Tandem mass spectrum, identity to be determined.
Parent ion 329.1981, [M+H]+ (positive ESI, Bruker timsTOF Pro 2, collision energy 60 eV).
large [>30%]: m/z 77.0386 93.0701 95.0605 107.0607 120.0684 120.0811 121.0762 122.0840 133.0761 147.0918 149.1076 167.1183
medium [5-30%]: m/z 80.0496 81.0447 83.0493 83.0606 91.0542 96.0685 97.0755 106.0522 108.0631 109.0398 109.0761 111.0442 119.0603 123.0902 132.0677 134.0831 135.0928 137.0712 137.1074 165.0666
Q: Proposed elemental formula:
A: C18H24N4O2
Q: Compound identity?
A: (2R,3R)-N-[(4,6-dimethylpyridin-3-yl)methyl]-2-(1-methyl-1H-imidazol-2-yl)oxane-3-carboxamide
Q: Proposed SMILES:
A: Cc1cc(C)c(CNC(=O)C2CCCOC2c2nccn2C)cn1
